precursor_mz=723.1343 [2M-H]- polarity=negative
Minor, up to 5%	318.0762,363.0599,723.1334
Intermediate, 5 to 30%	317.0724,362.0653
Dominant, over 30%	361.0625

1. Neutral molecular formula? C14H19ClN2O5S
2. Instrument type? Bruker timsTOF Pro 2
3. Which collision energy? 20 eV
4. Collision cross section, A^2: 248.0
